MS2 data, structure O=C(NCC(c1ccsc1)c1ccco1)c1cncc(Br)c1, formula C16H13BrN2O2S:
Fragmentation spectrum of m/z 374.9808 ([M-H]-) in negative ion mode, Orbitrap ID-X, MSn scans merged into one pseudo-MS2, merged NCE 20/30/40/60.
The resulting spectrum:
- (374.980,39) (C16H12BrN2O2S-)
- (211.958,5) (C7H5BrN2O-)
- (198.950,88) (C6H4BrN2O-)
- (163.022,64) (C9H7OS-)
- (135.027,100) (C8H7S-)
- (133.012,17) (C8H5S-)
- (109.012,5) (C6H5S-)
- (106.996,14) (C6H3S-)
- (82.996,8) (C4H3S-)
- (78.919,82) (Br-)
- (56.980,16)
- (41.998,70) (CNO-)
